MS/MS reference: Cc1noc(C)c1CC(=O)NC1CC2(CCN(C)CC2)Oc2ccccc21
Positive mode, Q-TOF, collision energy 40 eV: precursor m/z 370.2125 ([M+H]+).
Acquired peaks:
abundant [above 30% of base peak]: 112.1125 [C7H14N+], 122.0605 [C7H8NO+], 216.1389 [C14H18NO+]
less abundant [5-30%]: 70.0659 [C4H8N+], 96.0815 [C6H10N+], 107.0494 [C7H7O+], 108.0808 [C7H10N+], 109.0892 [C7H11N+], 110.0613 [C6H8NO+], 110.0967 [C7H12N+], 145.0655 [C10H9O+], 155.0843 [C12H11+], 159.0806 [C11H11O+], 173.0967 [C12H13O+]
low abundance [below 5%]: 95.0501 [C6H7O+], 122.0973 [C8H12N+], 131.0496 [C9H7O+], 145.1017 [C11H13+], 158.0733, 259.1085 [C14H15N2O3+]
Collision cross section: 184.8
